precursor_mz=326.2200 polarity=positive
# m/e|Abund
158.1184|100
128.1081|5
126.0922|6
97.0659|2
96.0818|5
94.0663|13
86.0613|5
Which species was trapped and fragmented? [M+H]+. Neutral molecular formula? C15H27N5O3. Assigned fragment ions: 158.1184 C8H16NO2+; 128.1081 C7H14NO+; 126.0922 C7H12NO+; 96.0818 C6H10N+; 94.0663 C6H8N+. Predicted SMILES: COCC1CC(OC)CN1Cc1nnnn1CC1CCOCC1. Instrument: Bruker timsTOF Pro 2. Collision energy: 40 eV. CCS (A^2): 180.3.
